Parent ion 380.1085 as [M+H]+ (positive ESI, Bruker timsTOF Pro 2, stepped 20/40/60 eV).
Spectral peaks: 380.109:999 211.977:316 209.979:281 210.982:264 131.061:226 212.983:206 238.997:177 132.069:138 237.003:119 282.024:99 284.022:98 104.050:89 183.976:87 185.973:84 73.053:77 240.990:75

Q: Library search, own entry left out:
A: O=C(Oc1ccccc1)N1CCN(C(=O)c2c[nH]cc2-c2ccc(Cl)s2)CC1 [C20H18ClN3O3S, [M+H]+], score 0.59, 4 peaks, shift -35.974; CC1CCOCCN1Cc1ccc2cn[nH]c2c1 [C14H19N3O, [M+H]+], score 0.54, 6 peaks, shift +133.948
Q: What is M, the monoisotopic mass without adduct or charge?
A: 379.1008
Q: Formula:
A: C16H22BrN5O
Q: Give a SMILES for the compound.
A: c1c(-c2cncc(Br)c2C)nnn1C(C)C(=O)NC(C)(C)CC
